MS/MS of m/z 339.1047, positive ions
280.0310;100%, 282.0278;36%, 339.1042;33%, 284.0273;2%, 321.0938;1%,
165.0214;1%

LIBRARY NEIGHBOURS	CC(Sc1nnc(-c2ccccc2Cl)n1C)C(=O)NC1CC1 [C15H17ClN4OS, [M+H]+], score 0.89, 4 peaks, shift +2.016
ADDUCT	[M+H]+
NEUTRAL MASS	338.0968
FORMULA	C15H19ClN4OS
PRECURSOR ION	C15H20ClN4OS+
FRAGMENTS	280.0310 C12H11ClN3OS+
SMILES	CCCNC(=O)CSc1nnc(-c2cccc(Cl)c2)n1CC
NAME	2-{[5-(3-chlorophenyl)-4-ethyl-4H-1,2,4-triazol-3-yl]sulfanyl}-N-propylacetamide
INSTRUMENT	Bruker timsTOF Pro 2
COLLISION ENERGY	20 eV
CCS	184.0
